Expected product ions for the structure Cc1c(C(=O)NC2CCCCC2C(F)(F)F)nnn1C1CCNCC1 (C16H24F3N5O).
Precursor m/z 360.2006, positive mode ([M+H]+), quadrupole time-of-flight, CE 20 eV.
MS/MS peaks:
strong (>30%): 84.081 [C5H10N+] 360.201 [C16H25F3N5O+]
medium (5-30%): 82.066 [C5H8N+] 127.123 136.076 155.118 165.103 249.121 332.195
weak (<5%): 100.076 [C5H10NO+] 139.124 277.153
Collision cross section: 194.4
